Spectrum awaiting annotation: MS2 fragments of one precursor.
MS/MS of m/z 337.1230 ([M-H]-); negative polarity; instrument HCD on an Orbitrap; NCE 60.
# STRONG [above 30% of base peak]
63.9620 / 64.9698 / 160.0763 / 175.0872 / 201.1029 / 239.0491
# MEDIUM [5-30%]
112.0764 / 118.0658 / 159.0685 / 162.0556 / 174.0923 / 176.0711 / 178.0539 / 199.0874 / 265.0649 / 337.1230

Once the [M-H]- adduct is accounted for, M = 337.1230 + 1.0073 = 338.1303 Da.
5 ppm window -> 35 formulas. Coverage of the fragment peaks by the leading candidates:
C14H16F2N6O2 0.0 ppm, 68%
C16H22N2O4S +0.7 ppm, 100%
C17H15FN6O +3.4 ppm, 64%
C10H23N6O3PS +3.8 ppm, 100%
Tie-break: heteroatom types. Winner C16H22N2O4S (+0.7 ppm, RDBE 7); runner-up C10H23N6O3PS needs more element kinds.
Fragment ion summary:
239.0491 C10H11N2O3S-, loss of C6H10O
160.0763 C10H10NO-, loss of C6H11NO3S
159.0685 C10H9NO-, loss of C6H12NO3S
64.9698 HO2S-, loss of C16H20N2O2
63.9620 O2S-, loss of C16H21N2O2
Structure: O=C1CCCc2cc(S(=O)(=O)NC3CCC(O)CC3)ccc2N1 (C16H22N2O4S).
